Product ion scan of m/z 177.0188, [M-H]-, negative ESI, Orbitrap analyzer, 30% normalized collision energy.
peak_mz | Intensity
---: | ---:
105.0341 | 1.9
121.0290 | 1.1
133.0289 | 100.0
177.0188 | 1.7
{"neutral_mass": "178.0266", "candidate_formulas": "C7H8F2OS (-1.8 ppm), C4H7ClN4O2 (+1.8 ppm), C9H6O4 (-3.0 ppm); 4 CHNOPSFCl formulas within 5 ppm", "formula": "C9H6O4", "fragments": "133.0289 C8H5O2-", "smiles": "O=C(O)c1coc2cccc(O)c12", "name": "4-hydroxybenzofuran-3-carboxylic Acid"}
